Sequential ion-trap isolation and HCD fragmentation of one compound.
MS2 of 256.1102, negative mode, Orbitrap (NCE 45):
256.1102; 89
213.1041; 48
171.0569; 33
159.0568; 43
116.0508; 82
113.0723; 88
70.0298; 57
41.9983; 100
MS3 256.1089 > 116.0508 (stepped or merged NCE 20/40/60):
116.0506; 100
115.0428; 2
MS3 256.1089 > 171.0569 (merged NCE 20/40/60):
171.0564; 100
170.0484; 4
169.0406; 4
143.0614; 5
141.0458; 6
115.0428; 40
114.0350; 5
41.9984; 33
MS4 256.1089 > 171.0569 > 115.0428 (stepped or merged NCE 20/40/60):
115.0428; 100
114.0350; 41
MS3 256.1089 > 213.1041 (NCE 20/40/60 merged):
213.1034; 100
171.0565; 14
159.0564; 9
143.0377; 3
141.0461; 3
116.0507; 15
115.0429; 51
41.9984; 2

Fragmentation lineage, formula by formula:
C14H14N3O2- -(C6H8N2O2)-> C8H6N-
C14H14N3O2- -(C4H7NO)-> C10H7N2O- -(C2H2NO)-> C8H5N-
C14H14N3O2- -(CHNO)-> C13H13N2O-
{"adduct": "[M-H]-", "formula": "C14H15N3O2", "smiles": "c12ccc(C(=O)N3CCC(C(N)=O)C3)cc1cc[nH]2"}
